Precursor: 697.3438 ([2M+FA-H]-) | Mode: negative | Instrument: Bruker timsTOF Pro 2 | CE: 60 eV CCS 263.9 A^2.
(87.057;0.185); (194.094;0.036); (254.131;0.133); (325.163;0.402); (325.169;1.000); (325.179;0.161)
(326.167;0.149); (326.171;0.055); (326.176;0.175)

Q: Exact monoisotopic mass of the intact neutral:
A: 326.1743
Q: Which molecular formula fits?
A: C18H22N4O2
Q: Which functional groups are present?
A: amide, urea, benzene ring, pyridine
Q: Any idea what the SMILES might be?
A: CCNC(=O)NCc1ccc(NC(=O)CCc2cccnc2)cc1
